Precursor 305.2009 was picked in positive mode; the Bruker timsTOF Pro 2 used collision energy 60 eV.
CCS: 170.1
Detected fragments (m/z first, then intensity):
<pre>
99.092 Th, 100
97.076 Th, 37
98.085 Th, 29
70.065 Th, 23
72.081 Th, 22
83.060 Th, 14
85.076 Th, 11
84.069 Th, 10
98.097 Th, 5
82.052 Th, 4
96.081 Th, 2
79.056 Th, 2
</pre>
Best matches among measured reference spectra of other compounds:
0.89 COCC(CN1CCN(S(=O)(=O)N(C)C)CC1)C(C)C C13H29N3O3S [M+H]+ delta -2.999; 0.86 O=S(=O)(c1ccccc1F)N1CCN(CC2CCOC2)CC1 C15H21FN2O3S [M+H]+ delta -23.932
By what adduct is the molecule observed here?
[M+H]+
Formula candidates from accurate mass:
C11H22F2N8 (+0.2 ppm), C13H25F5N2 (-0.5 ppm), C13H28N4O2S (+1.1 ppm), C8H23F3N8O (-3.5 ppm), C18H25FN2O (-4.8 ppm); 12 CHNOPSFCl formulas within 10 ppm
Candidate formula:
C13H28N4O2S
What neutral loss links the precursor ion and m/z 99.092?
C8H18N2O2S
Functional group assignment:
tertiary amine; sulfonamide; piperazine
Please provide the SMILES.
CC(C)CN1CCN(S(=O)(=O)N2CCN(C)CC2)CC1
